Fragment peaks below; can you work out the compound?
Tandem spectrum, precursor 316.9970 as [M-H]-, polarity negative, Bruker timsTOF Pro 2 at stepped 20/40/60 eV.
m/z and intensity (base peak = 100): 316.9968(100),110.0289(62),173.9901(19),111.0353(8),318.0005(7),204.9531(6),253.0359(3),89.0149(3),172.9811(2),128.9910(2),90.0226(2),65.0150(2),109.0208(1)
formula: C12H9ClF2N2O2S
smiles: O=S(=O)(Cc1ccc(F)c(Cl)c1)Nc1ccncc1F
